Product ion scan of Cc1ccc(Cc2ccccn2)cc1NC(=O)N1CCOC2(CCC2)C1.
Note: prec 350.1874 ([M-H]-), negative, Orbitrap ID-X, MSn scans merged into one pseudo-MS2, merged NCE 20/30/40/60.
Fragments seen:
Tall, over 30%: 108.0818 126.0920 223.0875 254.0491 350.1879
Medium, 5 to 30%: 41.9984 57.0343 69.0342 197.1077
